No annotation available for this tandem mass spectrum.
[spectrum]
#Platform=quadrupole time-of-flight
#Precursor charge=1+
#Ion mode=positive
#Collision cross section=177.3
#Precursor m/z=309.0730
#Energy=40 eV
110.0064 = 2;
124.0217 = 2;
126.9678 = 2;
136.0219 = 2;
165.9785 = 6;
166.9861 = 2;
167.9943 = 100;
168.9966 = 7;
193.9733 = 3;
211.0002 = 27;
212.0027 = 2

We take [M+H]+, so the intact neutral weighs 309.0730 - 1.0073 = 308.0657 Da.
How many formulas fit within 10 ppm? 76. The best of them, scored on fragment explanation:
C8H15F3N2O5S +1.1 ppm, 94%
C14H16N2O2S2 +1.3 ppm, 95%
C10H12F3N4O2P +2.4 ppm, 94%
Fragment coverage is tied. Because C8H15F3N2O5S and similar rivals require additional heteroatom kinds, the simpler C14H16N2O2S2 is chosen (+1.3 ppm; RDBE 8).
The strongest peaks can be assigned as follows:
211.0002 C8H7N2OS2+, loss of C6H10O
193.9733 C8H4NOS2+, loss of C6H13NO
167.9943 C7H6NS2+, loss of C7H11NO2
165.9785 C7H4NS2+, loss of C7H13NO2
Cleavage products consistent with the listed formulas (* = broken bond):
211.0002 *NC(=O)c1cnc(-c2ccsc2)s1
193.9733 *C(=O)c1cnc(-c2ccsc2)s1
167.9943 *c1cnc(-c2ccsc2)s1
165.9785 *c1cnc(-c2ccsc2)s1
ID: COCC(NC(=O)c1cnc(-c2ccsc2)s1)C1CC1  FORMULA: C14H16N2O2S2
